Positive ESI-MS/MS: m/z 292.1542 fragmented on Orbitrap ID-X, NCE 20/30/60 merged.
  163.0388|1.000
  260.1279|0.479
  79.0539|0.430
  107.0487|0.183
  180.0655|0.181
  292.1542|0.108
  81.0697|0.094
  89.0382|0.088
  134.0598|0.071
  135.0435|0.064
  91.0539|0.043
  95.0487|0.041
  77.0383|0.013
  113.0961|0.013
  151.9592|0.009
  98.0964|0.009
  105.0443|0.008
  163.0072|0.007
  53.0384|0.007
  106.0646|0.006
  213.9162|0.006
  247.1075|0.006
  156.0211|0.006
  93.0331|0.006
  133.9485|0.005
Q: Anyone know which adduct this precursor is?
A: [M+H]+
Q: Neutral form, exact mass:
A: 291.1471
Q: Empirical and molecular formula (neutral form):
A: C16H21NO4
Q: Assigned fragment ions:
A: 260.1279 C15H18NO3+, 163.0388 C9H7O3+, 79.0539 C6H7+
Q: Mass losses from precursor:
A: CH4O (methanol) to 260.1279
Q: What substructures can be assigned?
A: carboxylic acid, amide, methoxy, benzene ring
Q: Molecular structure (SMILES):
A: COC1CCCCC1NC(=O)c1cccc(CC(=O)O)c1
